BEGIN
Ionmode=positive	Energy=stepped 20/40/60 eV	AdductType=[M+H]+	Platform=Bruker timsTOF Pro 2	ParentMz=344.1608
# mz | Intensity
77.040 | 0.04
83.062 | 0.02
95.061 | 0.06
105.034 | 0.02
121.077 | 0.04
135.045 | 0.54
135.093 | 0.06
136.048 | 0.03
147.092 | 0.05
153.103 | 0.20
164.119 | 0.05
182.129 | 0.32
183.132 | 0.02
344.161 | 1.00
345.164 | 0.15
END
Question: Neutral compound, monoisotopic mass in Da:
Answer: 343.1532
Question: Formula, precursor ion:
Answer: C18H22N3O4+
Question: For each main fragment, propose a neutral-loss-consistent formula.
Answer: 182.129 C9H16N3O+; 164.119 C9H14N3+; 153.103 C8H13N2O+; 147.092 C9H11N2+; 135.093 C8H11N2+; 135.045 C8H7O2+; 95.061 C5H7N2+; 77.040 C6H5+
Question: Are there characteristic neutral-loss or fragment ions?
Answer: 135.045 = methylenedioxybenzyl or methoxybenzoyl, 77.040 = phenyl
Question: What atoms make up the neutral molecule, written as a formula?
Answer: C18H21N3O4
Question: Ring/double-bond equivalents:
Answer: 10
Question: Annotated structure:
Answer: C(C(=O)N1CC(CO)C(c2cnn(C)c2)C1)c1ccc2c(c1)OCO2
